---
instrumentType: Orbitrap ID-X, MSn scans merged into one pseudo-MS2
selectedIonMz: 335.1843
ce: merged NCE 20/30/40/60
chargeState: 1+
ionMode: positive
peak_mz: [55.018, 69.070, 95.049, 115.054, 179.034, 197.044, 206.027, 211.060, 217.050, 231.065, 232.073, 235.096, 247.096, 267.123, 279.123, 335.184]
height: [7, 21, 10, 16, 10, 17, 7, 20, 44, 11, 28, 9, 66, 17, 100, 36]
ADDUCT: [M+H]+
CANDIDATE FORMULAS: C9H24F2N6O5 (-1.8 ppm), C10H25F3N6OS (+2.3 ppm), C19H26O5 (-3.0 ppm); 14 CHNOPSFCl formulas within 5 ppm
FORMULA: C19H26O5
PRECURSOR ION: C19H27O5+
FRAGMENTS: 279.123 C15H19O5+; 247.096 C14H15O4+; 217.050 C12H9O4+
GROUPS: ester; methoxy; benzene ring
SMILES: COC(=O)c1c2c(c(OC)c3c1CCC(C)(C)O3)OC(C)(C)CC2
NAME: methyl 10-methoxy-2,2,8,8-tetramethyl-3,4,7,8-tetrahydro-2H,6H-pyrano[3,2-g]chromene-5-carboxylate
